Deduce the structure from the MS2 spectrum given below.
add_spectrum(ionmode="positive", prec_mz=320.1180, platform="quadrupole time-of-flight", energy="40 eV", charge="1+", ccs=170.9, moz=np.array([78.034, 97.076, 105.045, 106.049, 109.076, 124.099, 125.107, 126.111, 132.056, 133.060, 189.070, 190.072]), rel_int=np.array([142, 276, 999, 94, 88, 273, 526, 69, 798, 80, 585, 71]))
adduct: [M+H]+
formula: C14H17N5O2S
smiles: CCn1nc(C)c(S(=O)(=O)Nc2cnn3ccccc23)c1C
name: 1-ethyl-3,5-dimethyl-N-{pyrazolo[1,5-a]pyridin-3-yl}-1H-pyrazole-4-sulfonamide
